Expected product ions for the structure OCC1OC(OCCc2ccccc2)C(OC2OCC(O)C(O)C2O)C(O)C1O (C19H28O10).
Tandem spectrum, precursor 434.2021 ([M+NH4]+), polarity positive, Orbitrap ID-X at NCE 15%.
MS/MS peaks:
m/e	intensity	Annotation
73.0283	169	C3H5O2+
85.0284	254	C4H5O2+
97.0284	195	C5H5O2+
115.0390	644	C5H7O3+
127.0389	269	C6H7O3+
133.0495	306	C5H9O4+
145.0496	810	C6H9O4+
150.0761	231
163.0602	671	C6H11O5+
223.0603	132
241.0706	188	C11H13O6+
255.1227	144	C13H19O5+
259.0812	313	C11H15O7+
285.1336	999	C14H21O6+
295.1027	681	C11H19O9+
434.2023	494
